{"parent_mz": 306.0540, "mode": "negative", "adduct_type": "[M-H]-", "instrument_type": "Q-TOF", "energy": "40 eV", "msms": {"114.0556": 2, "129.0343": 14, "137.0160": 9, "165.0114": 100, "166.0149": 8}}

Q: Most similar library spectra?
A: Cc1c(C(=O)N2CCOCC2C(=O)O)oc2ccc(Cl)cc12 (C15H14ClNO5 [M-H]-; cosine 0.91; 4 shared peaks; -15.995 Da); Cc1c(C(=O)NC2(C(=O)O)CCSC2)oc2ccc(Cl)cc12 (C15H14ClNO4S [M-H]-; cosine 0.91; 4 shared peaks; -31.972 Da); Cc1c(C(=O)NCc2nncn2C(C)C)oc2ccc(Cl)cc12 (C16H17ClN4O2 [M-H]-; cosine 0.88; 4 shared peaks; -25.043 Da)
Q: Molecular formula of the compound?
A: C15H14ClNO4
Q: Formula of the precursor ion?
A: C15H13ClNO4-
Q: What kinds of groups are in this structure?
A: carboxylic acid, amide, benzene ring, pyrrolidine, aryl chloride
Q: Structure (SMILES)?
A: Clc1ccc2c(c1)C=C(C(=O)N1CCC(C(=O)O)C1)CO2
Q: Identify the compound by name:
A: 1-(6-chloro-2H-chromene-3-carbonyl)pyrrolidine-3-carboxylic acid
